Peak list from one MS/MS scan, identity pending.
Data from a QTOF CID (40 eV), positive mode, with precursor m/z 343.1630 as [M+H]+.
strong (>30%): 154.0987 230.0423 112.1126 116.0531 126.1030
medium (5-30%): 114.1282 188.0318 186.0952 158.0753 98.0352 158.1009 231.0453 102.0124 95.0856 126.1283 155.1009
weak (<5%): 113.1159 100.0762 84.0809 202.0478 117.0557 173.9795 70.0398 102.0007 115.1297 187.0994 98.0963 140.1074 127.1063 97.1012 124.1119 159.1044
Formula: C15H26N4OS2
Smiles: CCC1CCCCN1C(=O)CSc1nnc(NCC(C)C)s1
